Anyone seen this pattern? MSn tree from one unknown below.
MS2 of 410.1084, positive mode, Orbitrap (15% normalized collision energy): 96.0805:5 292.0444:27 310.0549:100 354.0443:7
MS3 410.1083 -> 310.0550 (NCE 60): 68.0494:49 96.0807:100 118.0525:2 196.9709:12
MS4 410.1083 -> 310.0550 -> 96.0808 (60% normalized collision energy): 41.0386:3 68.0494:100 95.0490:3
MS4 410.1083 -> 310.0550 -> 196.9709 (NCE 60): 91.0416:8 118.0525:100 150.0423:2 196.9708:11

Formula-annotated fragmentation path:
C18H25BrN3O3+ -(C5H8O2)-> C13H17BrN3O+ -(C7H7BrN2O)-> C6H10N+
C18H25BrN3O3+ -(C5H8O2)-> C13H17BrN3O+ -(C6H11NO)-> C7H6BrN2+
adduct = [M+H]+
formula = C18H24BrN3O3
smiles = CC(C)(C)OC(=O)N1C2CCC(C2)C1C(=O)Nc1ccc(Br)cc1N
